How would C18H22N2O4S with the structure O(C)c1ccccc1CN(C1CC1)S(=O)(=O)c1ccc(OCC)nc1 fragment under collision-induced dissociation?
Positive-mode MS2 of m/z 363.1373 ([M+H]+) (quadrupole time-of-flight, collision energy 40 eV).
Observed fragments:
91.0545	84	C7H7+
93.0701	19	C7H9+
95.0368	17	C5H5NO+
121.0651	100	C8H9O+
122.0604	29	C7H8NO+
123.0680	25	C7H9NO+
157.9911	4	C5H4NO3S+
160.0069	19	C5H6NO3S+
161.0943	4
162.0920	6	C10H12NO+
176.1074	22	C11H14NO+
188.0372	3	C7H10NO3S+
